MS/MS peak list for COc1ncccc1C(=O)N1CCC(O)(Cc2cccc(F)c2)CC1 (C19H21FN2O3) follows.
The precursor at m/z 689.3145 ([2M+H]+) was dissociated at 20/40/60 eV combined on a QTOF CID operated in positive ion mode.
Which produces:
(136.0399, 48)
(165.0675, 8)
(327.1498, 49) <C19H20FN2O2+>
(345.1612, 100) <C19H22FN2O3+>
CCS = 262.3
